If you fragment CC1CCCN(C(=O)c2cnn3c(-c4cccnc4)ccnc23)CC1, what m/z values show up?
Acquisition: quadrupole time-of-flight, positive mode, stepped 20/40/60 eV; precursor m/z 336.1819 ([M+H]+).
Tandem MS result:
mz,intensity
223.0628,100
336.1824,24
195.0673,8
141.0457,6
168.0564,4
129.0455,3
Ion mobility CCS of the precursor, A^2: 181.3
